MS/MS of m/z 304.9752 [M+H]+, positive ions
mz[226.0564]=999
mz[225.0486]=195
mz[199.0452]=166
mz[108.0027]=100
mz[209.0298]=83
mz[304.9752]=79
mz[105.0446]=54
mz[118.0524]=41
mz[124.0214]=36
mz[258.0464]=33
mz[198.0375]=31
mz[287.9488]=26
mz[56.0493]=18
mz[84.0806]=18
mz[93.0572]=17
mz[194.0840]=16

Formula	C13H9BrN2S
Fragments	226.0564 C13H10N2S+, 225.0486 C13H9N2S+, 209.0298 C13H7NS+
Class	Organoheterocyclic compounds / Benzothiazoles
Smiles	Nc1ccc(-c2nc3ccc(Br)cc3s2)cc1
Name	4-(6-Bromo-2-benzothiazolyl)benzenamine
Instrument	Orbitrap ID-X
Collision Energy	NCE 60%
